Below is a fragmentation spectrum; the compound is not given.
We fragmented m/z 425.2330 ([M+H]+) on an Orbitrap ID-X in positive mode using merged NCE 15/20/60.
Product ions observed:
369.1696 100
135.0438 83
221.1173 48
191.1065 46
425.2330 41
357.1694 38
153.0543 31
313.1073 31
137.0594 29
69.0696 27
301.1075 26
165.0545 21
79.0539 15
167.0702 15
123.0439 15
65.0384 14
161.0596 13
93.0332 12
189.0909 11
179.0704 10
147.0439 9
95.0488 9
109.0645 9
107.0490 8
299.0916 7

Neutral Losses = C4H8 (butene) to 369.1696
Formula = C26H32O5
Name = Licoricidin
Smiles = COc1c(CC=C(C)C)c(O)cc2c1CC(c1ccc(O)c(CC=C(C)C)c1O)CO2
